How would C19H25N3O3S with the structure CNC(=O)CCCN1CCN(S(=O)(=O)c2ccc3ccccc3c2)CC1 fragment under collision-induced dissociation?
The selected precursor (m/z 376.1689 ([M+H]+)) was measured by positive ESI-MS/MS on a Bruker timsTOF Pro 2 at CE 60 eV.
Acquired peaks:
99.092 76 C5H11N2+
100.076 999 C5H10NO+
112.076 33 C6H10NO+
125.108 102 C7H13N2+
127.055 87 C10H7+
Collision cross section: 194.2
